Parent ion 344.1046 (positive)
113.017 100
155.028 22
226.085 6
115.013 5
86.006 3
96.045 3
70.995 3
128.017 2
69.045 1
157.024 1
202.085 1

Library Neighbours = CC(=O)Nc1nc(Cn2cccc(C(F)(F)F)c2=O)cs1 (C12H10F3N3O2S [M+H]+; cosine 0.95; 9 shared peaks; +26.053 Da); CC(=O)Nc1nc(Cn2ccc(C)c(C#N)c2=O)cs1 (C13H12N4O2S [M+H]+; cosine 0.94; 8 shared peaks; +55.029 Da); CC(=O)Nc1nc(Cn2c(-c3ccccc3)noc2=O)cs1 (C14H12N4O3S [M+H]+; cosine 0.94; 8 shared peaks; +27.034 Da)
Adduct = [M+H]+
Candidate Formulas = C19H18ClNO3 (-0.6 ppm), C15H16F3N3OS (+2.1 ppm), C9H21N5O5S2 (-3.2 ppm); 82 CHNOPSFCl formulas within 10 ppm
Formula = C15H16F3N3OS
Rdbe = 8
Groups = amide, aniline nitrogen, benzene ring, thiazole, trifluoromethyl
Smiles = CC(=O)Nc1nc(CNc2ccccc2CCC(F)(F)F)cs1
Instrument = Bruker timsTOF Pro 2
Collision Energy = 40 eV
Ccs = 169.8
